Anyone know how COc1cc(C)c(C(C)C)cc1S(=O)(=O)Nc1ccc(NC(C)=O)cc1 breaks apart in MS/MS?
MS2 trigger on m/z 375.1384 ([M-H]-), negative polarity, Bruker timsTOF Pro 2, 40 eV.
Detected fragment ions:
148.0645=50 C8H8N2O-
149.0721=43 C8H9N2O-
197.0283=20
211.0440=8 C10H11O3S-
227.0742=11 C11H15O3S-
253.1350=7
254.1438=48
281.1312=78
295.1466=58
296.1526=33
345.0928=43 C17H17N2O4S-
375.1397=100 C19H23N2O4S-
Collision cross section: 193.3
